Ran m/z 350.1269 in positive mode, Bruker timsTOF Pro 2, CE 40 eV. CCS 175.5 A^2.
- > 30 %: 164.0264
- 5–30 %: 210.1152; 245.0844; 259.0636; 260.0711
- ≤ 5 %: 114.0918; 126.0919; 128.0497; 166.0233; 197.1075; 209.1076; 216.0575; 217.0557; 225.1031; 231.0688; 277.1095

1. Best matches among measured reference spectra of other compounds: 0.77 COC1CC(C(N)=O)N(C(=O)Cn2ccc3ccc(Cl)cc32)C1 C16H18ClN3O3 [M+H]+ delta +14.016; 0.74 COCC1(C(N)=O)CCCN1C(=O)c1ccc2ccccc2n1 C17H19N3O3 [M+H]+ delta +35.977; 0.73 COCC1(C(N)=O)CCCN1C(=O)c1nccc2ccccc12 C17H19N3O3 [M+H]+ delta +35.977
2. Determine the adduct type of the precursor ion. [M+H]+
3. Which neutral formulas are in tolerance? C17H20ClN3O3 (+0.9 ppm), C11H25Cl2N3O5 (+7.2 ppm), C10H14F3N9O2 (-7.5 ppm), C9H21ClFN5O6 (+9.1 ppm); 80 CHNOPSFCl formulas within 10 ppm
4. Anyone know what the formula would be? C17H20ClN3O3
5. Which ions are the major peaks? 259.0636 C14H12ClN2O+, 245.0844 C14H14ClN2+, 231.0688 C13H12ClN2+, 164.0264 C9H7ClN+, 114.0918 C6H12NO+
6. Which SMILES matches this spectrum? COCC1(C(N)=O)CCCN1C(=O)Cn1ccc2ccc(Cl)cc21
7. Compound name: 1-[2-(6-chloro-1H-indol-1-yl)acetyl]-2-(methoxymethyl)pyrrolidine-2-carboxamide
